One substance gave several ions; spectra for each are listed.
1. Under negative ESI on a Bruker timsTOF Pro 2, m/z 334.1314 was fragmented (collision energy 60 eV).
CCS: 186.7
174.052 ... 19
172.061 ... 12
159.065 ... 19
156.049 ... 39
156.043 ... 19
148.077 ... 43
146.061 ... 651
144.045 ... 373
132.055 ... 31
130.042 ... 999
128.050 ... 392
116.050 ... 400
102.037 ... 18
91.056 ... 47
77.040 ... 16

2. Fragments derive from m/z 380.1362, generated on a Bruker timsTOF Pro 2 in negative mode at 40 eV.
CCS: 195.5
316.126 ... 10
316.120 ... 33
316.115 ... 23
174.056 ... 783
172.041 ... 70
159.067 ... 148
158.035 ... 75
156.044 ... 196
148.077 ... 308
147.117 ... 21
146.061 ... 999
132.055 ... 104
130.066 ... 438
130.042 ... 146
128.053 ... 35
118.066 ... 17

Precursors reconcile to 335.1387 from 334.1314 as [M-H]-, 335.1380 from 380.1362 as [M+HCOO]-.
1. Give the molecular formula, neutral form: C18H17N5O2
2. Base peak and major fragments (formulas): from the [M+HCOO]- precursor, 174.056 C10H8NO2-, 156.044 C10H6NO-, 148.077 C9H10NO-, 146.061 C9H8NO-, 130.066 C9H8N-
3. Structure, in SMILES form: O=C(Nc1cnn(-c2ccccn2)c1)NC1c2ccccc2CC1O
4. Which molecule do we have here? 3-(2-hydroxy-2,3-dihydro-1H-inden-1-yl)-1-[1-(pyridin-2-yl)-1H-pyrazol-4-yl]urea
